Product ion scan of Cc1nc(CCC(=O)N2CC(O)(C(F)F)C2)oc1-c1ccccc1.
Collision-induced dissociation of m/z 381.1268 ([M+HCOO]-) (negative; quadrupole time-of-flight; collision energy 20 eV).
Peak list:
<pre>
[93.015,7.1]
[102.036,7.9]
[158.060,2.2]
[223.089,2.4]
[277.098,3.7]
[295.109,32.9]
[317.111,7.5]
[335.121,100.0]
</pre>
